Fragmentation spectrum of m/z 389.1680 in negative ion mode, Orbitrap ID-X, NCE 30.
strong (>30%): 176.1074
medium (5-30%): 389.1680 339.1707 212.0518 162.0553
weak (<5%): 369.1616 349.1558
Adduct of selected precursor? [M-H]-
What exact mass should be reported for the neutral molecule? 390.1755
Identify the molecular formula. C21H24F2N2O3
Key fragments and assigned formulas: 369.1616 C21H22FN2O3-; 349.1558 C21H21N2O3-; 339.1707 C20H23N2O3-; 176.1074 C11H14NO-; 162.0553 C9H8NO2-
Identify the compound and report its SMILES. CC(NC(=O)N1CCC(c2ccc(O)cc2)CC1)c1cccc(OC(F)F)c1
State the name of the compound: N-{1-[3-(difluoromethoxy)phenyl]ethyl}-4-(4-hydroxyphenyl)piperidine-1-carboxamide
